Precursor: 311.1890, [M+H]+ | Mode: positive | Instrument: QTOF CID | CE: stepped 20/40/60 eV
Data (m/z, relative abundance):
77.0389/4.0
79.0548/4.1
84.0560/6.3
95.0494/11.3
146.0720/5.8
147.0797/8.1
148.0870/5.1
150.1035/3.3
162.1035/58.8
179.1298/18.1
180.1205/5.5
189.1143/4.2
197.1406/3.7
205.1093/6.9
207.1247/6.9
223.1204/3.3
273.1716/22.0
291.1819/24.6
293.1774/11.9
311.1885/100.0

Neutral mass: 310.1805
Label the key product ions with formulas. 293.1774 C15H22FN4O+, 291.1819 C15H23N4O2+, 223.1204 C10H15N4O2+, 180.1205 C11H15FN+, 148.0870 C8H10N3+, 95.0494 C6H7O+, 84.0560 C3H6N3+, 77.0389 C6H5+
Characteristic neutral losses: H2O (water) to 293.1774, FH (hydrogen fluoride) to 291.1819
Which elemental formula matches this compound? C15H23FN4O2
What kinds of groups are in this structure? amide; alcohol
Assigned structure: Cn1cnnc1C1CC(O)C(CNC(=O)C2(F)CCCC2)C1
